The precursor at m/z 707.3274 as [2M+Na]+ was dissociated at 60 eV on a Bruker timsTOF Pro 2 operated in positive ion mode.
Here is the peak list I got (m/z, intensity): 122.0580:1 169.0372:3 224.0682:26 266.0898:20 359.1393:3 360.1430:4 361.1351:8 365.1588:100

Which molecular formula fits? C18H22N4O3. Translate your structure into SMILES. CC(=O)NC(C)(C)c1noc(C2CCCN2C(=O)c2ccccc2)n1. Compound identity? N-{2-[5-(1-benzoylpyrrolidin-2-yl)-1,2,4-oxadiazol-3-yl]propan-2-yl}acetamide.
